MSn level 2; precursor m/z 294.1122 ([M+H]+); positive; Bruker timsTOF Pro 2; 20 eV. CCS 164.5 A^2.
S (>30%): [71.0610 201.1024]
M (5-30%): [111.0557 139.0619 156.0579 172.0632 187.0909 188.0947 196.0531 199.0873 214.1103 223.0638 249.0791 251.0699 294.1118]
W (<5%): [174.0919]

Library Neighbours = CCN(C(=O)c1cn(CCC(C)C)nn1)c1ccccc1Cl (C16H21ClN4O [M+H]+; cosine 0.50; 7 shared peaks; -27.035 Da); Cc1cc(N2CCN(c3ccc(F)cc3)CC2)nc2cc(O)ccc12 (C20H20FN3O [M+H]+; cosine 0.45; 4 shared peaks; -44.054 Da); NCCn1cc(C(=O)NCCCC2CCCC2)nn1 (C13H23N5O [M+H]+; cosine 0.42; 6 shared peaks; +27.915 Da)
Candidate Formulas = C13H16ClN5O (+2.0 ppm), C11H15N7OS (-3.3 ppm), C13H24ClNS2 (+3.6 ppm), C12H21Cl2N3O (-4.2 ppm); 35 CHNOPSFCl formulas within 10 ppm
Formula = C13H16ClN5O
Rdbe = 8
Smiles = CCN(C(=O)c1cn(CCN)nn1)c1cccc(Cl)c1
